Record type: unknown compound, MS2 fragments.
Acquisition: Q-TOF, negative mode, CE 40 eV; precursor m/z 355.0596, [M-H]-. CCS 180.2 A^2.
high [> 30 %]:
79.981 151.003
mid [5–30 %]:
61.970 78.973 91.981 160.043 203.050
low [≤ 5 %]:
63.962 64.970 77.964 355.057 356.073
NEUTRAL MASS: 356.0665
PRECURSOR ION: C15H16FN2O3S2-
FRAGMENTS: 203.050 C7H11N2O3S-; 160.043 C6H10NO2S-; 151.003 C8H4FS-; 91.981 CH2NO2S-; 79.981 H2NO2S-; 78.973 HNO2S-; 64.970 HO2S-; 61.970 NOS-
FORMULA: C15H17FN2O3S2
SMILES: NS(=O)(=O)CC1CCCN(C(=O)c2cc3c(F)cccc3s2)C1
